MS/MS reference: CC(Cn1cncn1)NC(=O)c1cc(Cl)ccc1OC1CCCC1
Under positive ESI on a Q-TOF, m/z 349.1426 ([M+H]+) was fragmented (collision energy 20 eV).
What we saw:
M/Z = 212.0480 280.1111 281.0986 349.1437
I = 1.00 0.89 0.19 0.02
assignment = [C10H11ClNO2+] [C15H19ClNO2+] - [C17H22ClN4O2+]
